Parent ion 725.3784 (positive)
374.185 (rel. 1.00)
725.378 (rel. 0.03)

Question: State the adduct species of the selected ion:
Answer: [2M+Na]+
Question: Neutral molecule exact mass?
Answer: 351.1947
Question: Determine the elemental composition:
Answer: C21H25N3O2
Question: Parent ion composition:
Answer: C42H50N6NaO4+
Question: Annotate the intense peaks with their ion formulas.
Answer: 374.185 C21H25N3NaO2+
Question: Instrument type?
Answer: Bruker timsTOF Pro 2
Question: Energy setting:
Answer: 20 eV
Question: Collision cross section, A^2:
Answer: 268.6
